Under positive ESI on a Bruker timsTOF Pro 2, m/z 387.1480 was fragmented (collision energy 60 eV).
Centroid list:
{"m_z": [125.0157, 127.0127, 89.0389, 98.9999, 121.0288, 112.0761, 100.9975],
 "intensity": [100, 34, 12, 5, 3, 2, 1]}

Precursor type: [M+H]+
Monoisotopic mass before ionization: 386.1397
Determine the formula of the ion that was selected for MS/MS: C21H24ClN2O3+
Assign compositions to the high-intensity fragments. 125.0157 C7H6Cl+; 89.0389 C7H5+
Annotate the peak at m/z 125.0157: C7H6Cl+
Which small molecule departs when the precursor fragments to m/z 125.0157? C14H18N2O3
Indicative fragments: 125.0157 = chlorobenzyl
So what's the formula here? C21H23ClN2O3
RDBE: 11
Groups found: amide, tertiary amine, benzene ring, morpholine, pyrrolidine, aryl chloride
Assigned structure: CN1CCOC2CN(C(=O)c3ccccc3OCc3ccc(Cl)cc3)CC21
